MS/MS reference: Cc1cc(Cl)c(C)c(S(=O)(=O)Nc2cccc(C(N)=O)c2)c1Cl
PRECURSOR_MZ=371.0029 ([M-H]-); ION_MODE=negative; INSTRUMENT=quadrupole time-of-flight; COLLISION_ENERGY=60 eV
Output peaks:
-----
90.035 0.36 <C6H4N->
107.038 0.08
133.039 0.36 <C7H5N2O->
134.049 1.00 <C7H6N2O->
135.057 0.55 <C7H7N2O->
228.058 0.06
235.088 0.05
302.008 0.05
-----
CCS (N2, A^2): 176.2
